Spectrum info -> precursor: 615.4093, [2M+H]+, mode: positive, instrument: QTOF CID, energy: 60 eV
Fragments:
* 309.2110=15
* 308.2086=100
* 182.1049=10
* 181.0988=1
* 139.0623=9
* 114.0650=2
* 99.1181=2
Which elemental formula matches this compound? C15H25N5O2. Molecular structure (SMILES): CCCCC(CC)C(=O)N(C)Cc1nnc2n1CCNC2=O.
